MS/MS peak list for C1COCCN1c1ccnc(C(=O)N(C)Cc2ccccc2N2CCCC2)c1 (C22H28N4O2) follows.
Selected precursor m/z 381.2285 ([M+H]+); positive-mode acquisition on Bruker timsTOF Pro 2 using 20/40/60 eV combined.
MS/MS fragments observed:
91.054 [5](C7H7+) 118.065 [8](C8H8N+) 158.097 [3](C11H12N+) 160.113 [100](C11H14N+)
Ion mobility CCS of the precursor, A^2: 196.3
